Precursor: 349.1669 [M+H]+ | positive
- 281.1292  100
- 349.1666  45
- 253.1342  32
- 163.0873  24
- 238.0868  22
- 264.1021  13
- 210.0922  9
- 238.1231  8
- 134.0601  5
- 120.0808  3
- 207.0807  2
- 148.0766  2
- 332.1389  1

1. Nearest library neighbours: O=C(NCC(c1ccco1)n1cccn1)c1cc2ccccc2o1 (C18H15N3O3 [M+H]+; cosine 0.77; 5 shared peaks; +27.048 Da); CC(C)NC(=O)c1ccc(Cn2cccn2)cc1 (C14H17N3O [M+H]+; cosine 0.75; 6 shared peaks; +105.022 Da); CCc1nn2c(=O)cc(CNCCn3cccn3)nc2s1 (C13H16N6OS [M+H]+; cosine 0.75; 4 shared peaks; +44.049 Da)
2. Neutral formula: C20H20N4O2
3. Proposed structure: CN(Cc1cccc(C(N)=O)c1)C(=O)C(c1ccccc1)n1cccn1
4. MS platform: Bruker timsTOF Pro 2
5. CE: 20 eV
6. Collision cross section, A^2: 178.5
